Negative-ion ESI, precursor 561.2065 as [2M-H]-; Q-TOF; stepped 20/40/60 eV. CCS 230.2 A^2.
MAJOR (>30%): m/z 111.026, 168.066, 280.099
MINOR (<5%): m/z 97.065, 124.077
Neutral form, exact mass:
281.1063
Assigned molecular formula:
C14H16FNO4
double_bond_equivalents:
7
Which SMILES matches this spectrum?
CC(CNC(=O)C1CC1C(=O)O)Oc1ccccc1F
